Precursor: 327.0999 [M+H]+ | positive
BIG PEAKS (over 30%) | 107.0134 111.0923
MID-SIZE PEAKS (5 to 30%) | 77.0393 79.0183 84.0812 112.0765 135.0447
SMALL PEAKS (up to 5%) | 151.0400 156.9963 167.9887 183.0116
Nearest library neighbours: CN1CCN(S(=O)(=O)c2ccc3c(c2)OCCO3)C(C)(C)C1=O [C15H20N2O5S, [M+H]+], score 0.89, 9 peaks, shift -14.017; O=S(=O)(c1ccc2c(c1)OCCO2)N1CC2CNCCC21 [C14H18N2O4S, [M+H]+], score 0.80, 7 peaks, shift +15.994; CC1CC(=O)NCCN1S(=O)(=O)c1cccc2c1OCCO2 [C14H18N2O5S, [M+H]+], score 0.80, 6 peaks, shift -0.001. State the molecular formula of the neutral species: C14H18N2O5S. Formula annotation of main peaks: 135.0447 C8H7O2+; 112.0765 C6H10NO+; 111.0923 C6H11N2+; 107.0134 C6H3O2+; 79.0183 C5H3O+. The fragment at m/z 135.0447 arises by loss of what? C6H12N2O3S. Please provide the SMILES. C1(=O)CCCN1CCNS(=O)(=O)c1ccc2c(c1)OCCO2. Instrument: Bruker timsTOF Pro 2. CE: 60 eV. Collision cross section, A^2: 172.2.
